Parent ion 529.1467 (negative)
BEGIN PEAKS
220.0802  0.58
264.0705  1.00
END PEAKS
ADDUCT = [2M-H]-
FORMULA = C13H15NO3S
SMILES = O=C(O)c1cccc(C(=O)N2CCCSCC2)c1
INSTRUMENT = Bruker timsTOF Pro 2
COLLISION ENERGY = 40 eV
CCS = 223.7
